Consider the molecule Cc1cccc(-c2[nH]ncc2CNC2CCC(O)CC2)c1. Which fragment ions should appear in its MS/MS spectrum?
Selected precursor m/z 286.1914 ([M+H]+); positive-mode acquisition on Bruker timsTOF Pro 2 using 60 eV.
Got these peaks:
mz,intensity,formula
77.039,19,C6H5+
91.055,70,C7H7+
103.054,17,
115.055,72,
117.070,61,
127.055,100,
128.051,18,C9H6N+
129.057,20,
130.066,60,
143.073,31,
144.081,76,
153.058,16,C11H7N+
154.065,56,C11H8N+
155.062,42,C10H7N2+
156.068,31,C10H8N2+
171.093,15,C11H11N2+
Ion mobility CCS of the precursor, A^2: 169.7
